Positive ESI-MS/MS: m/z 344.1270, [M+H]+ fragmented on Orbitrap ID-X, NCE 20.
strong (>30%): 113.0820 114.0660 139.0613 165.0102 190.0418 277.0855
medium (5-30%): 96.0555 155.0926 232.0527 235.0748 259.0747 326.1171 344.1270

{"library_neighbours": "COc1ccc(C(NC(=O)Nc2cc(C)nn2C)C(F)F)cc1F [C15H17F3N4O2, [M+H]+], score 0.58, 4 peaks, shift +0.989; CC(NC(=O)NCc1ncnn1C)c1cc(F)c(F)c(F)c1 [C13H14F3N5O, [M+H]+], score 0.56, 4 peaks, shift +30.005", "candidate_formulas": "C12H23FNO7P (+0.3 ppm), C17H18ClN5O (-0.8 ppm), C15H22NO6P (+3.6 ppm); 33 CHNOPSFCl formulas within 5 ppm", "formula": "C17H18ClN5O", "fragments": "277.0855 C13H14ClN4O+, 190.0418 C11H9ClN+, 165.0102 C9H6ClO+, 139.0613 C5H7N4O+, 113.0820 C4H9N4+", "smiles": "Cn1cnc(CNC(=O)CC(c2ccc(Cl)cc2)n2cccc2)n1"}
